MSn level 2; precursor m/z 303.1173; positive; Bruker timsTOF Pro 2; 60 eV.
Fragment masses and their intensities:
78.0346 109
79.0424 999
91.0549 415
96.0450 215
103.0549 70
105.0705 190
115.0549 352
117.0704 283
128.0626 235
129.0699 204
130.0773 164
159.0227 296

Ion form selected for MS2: [M+H]+. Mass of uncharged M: 302.1089. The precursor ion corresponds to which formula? C16H19N2O2S+. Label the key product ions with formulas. 128.0626 C10H8+, 117.0704 C9H9+, 115.0549 C9H7+, 91.0549 C7H7+, 79.0424 C5H5N+. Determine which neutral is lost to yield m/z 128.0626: C6H11N2O2S. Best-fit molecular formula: C16H18N2O2S. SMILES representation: C1c2ccccc2CC1(C)CNS(=O)(=O)c1cccnc1.
